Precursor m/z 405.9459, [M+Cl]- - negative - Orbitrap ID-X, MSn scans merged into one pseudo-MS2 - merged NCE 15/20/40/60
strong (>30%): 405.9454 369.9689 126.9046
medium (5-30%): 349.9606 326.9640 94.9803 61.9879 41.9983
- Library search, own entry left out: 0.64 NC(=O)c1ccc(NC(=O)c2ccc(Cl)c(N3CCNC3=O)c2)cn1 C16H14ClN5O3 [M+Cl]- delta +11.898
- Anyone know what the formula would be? C9H11FIN3O4
- Main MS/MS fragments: 369.9689 C9H10FIN3O4-, 326.9640 C8H9FIN2O3-, 126.9046 I-, 41.9983 CNO-
- How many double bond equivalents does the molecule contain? 5
- What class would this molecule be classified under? Pyrimidine 2-deoxyribonucleosides
- Structure, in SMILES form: Nc1nc(=O)n(C2OC(CO)C(O)C2F)cc1I
- Putative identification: Fiacitabine
